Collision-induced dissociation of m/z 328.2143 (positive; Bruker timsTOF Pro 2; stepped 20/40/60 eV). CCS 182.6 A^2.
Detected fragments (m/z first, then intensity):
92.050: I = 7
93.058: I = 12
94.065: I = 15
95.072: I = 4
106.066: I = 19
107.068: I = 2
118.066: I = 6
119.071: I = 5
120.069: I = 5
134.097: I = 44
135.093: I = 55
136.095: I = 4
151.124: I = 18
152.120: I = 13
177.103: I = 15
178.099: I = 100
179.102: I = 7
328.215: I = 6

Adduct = [M+H]+
Formula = C18H25N5O
Smiles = c1ccc(CNC(=O)NC(CCC)c2ccccn2)nc1N(C)C
